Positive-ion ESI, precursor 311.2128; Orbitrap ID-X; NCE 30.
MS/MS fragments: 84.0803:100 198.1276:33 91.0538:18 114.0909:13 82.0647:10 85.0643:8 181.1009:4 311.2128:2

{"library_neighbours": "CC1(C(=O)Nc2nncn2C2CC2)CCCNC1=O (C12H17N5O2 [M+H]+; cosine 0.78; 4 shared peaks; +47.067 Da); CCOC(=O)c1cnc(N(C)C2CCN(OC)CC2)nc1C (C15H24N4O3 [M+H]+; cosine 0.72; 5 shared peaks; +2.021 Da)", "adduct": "[M+H]+", "formula": "C20H26N2O", "fragments": "198.1276 C14H16N+, 181.1009 C14H13+, 114.0909 C6H12NO+, 91.0538 C7H7+, 85.0643 C5H9O+, 84.0803 C5H10N+, 82.0647 C5H8N+", "rdbe": "9", "groups": "methoxy, secondary amine, tertiary amine, benzene ring, piperidine", "smiles": "C(c1ccccc1)N(Cc1ccccc1)C1CCNCC1OC"}
